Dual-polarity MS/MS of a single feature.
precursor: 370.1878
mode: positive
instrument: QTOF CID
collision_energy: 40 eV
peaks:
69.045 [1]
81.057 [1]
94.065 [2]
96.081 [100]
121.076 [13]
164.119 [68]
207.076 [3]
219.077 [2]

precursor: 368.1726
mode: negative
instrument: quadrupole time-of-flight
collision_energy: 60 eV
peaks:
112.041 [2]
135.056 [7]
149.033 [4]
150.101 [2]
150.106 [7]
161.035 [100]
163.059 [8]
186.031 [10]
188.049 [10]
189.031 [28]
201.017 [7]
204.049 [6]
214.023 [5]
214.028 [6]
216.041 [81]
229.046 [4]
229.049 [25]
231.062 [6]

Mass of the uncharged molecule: 369.1805 from 370.1878 as [M+H]+; 369.1799 from 368.1726 as [M-H]-.
Formula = C19H23N5O3
Fragments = from the [M+H]+ precursor, 164.119 C9H14N3+; 121.076 C7H9N2+; 96.081 C6H10N+
Name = 2-{[4-(1H-imidazol-2-yl)piperidin-1-yl]methyl}-6,7-dimethoxy-3,4-dihydroquinazolin-4-one
Smiles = c1(CN2CCC(c3ncc[nH]3)CC2)nc2cc(OC)c(OC)cc2c(=O)[nH]1
